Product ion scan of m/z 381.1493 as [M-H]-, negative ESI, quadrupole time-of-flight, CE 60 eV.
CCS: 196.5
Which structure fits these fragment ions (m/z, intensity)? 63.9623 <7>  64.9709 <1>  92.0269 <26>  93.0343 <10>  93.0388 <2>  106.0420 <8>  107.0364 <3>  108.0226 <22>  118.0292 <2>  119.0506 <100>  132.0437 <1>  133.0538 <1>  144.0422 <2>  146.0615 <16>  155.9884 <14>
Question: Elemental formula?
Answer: C18H26N2O5S
Question: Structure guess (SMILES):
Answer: c1(OCC(=O)N2CCOCC2)ccc(S(=O)(=O)NC2CCCCC2)cc1
